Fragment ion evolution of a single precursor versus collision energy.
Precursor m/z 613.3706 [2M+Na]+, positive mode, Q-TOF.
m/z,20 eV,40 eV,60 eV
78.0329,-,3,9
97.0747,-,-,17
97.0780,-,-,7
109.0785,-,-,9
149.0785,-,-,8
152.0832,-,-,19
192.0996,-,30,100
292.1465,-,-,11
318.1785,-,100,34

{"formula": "C15H25N3O3", "smiles": "C1(CCCNC(=O)Nc2c(CC)noc2C)CCCCO1"}
